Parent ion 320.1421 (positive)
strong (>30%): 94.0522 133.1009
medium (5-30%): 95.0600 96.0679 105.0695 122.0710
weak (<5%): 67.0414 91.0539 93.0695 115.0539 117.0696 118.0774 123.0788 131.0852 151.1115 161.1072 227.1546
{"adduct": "[M+H]+", "candidate_formulas": "C11H22ClN7S (+0.7 ppm), C16H21N3O2S (-2.0 ppm), C9H21N9S2 (-4.1 ppm), C8H20ClF2N7O2 (+4.1 ppm), C12H24ClF2NO4 (-4.3 ppm); 22 CHNOPSFCl formulas within 5 ppm", "formula": "C16H21N3O2S", "groups": "sulfonamide, benzene ring, imidazole", "name": "5-(2,3,5,6-TETRAMETHYLBENZENESULFONYL)-1H,4H,5H,6H,7H-IMIDAZO[4,5-C]PYRIDINE", "smiles": "Cc1cc(C)c(C)c(S(=O)(=O)N2CCc3nc[nH]c3C2)c1C", "instrument": "Orbitrap ID-X", "collision_energy": "NCE 60%"}
